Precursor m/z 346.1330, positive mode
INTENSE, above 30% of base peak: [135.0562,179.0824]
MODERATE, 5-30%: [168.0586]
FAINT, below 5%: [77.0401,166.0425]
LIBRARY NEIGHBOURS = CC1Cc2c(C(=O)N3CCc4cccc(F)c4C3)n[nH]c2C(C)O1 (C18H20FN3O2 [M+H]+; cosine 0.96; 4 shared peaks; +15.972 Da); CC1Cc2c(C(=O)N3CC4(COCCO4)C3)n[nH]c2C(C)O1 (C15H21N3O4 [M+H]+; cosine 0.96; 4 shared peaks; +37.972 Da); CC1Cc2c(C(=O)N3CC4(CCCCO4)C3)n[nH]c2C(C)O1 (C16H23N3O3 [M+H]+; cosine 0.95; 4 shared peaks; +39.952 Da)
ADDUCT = [M+H]+
NEUTRAL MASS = 345.1244
FORMULA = C18H20ClN3O2
SMILES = CC1Cc2c(C(=O)N3CCc4cccc(Cl)c4C3)n[nH]c2C(C)O1
INSTRUMENT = Bruker timsTOF Pro 2
COLLISION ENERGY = 40 eV
CCS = 178.8
